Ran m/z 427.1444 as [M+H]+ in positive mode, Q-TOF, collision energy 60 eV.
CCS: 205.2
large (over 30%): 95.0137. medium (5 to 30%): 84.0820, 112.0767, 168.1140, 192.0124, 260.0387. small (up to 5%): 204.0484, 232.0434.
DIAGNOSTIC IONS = 84.0820 = tetrahydropyridinium (piperidine type)
FORMULA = C21H22N4O4S
SMILES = Cc1noc(C2CCN(C(=O)c3c(NC(=O)c4ccco4)sc4c3CCC4)CC2)n1
